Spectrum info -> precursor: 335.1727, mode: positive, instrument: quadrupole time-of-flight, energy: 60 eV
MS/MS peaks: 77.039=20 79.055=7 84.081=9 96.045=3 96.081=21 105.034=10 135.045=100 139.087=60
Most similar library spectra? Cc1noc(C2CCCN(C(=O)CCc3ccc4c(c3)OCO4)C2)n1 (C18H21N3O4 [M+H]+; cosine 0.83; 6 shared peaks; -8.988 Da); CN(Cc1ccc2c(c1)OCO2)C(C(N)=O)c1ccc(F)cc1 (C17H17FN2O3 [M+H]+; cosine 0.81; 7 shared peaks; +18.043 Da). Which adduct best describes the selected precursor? [M+H]+. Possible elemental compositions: C16H22N4O4 (+3.9 ppm), C13H26ClF3N2O2 (+5.8 ppm), C18H26ClF3 (-6.3 ppm), C15H27ClF4O (-9.7 ppm); 36 CHNOPSFCl formulas within 10 ppm. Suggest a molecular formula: C16H22N4O4. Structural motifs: amide; tertiary amine; urea; benzene ring; piperidine. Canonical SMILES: NC(=O)CN1CCC(NC(=O)NCc2ccc3c(c2)OCO3)CC1.
